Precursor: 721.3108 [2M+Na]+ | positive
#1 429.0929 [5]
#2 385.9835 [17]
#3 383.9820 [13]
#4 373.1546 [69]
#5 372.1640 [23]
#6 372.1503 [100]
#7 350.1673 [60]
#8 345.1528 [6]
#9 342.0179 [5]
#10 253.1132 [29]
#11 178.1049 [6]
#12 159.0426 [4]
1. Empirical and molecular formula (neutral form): C18H21F2N3O2
2. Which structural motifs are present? urea, benzene ring, aryl fluoride
3. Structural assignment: CCC(NC(=O)N1CCc2c(F)ccc(F)c2C1)c1c(C)noc1C
4. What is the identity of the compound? N-[1-(3,5-dimethyl-1,2-oxazol-4-yl)propyl]-5,8-difluoro-1,2,3,4-tetrahydroisoquinoline-2-carboxamide
5. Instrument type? Bruker timsTOF Pro 2
6. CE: 40 eV
7. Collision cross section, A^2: 245.8
